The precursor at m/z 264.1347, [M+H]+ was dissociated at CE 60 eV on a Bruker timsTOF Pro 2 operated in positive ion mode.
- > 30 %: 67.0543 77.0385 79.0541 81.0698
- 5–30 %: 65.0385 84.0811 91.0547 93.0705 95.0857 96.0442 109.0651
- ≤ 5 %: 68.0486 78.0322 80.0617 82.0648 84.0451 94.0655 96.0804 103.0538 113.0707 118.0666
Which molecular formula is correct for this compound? C13H17N3O3. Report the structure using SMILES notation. Cc1cc(CN2C(=O)CC3(CCCC3)NC2=O)no1.
